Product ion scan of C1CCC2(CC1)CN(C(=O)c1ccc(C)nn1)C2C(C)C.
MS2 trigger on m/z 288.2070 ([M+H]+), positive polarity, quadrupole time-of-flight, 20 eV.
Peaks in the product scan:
81.0699 4 C6H9+
95.0859 17 C7H11+
121.0400 5 C6H5N2O+
138.0665 54 C6H8N3O+
150.0667 54 C7H8N3O+
151.1486 5 C11H19+
232.1449 13 C13H18N3O+
288.2074 100 C17H26N3O+
Ion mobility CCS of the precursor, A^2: 172.6
